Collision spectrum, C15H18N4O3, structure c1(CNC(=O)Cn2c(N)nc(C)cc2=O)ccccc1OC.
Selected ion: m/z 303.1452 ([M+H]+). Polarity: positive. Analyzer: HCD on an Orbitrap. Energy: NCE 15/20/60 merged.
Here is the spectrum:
large (>30%)	121.0645, 138.0659, 166.0610
medium (5-30%)	91.0539, 93.0695, 96.0440, 109.0393, 109.0644, 119.0600, 138.0911, 303.1458
small (<5%)	55.0176
